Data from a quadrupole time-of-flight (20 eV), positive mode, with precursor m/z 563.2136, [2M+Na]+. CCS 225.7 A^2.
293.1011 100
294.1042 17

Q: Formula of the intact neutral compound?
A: C14H14N4O2
